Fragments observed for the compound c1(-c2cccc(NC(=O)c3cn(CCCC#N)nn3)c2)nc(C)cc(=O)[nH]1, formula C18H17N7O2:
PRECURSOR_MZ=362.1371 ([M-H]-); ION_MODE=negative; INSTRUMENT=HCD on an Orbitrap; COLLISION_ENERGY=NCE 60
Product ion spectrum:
41.9981 9
65.9980 46
90.0344 8
115.0297 7
117.0453 13
157.0401 14
172.0636 21
184.0637 20
199.0744 100
200.0822 93
210.0667 12
226.0616 38
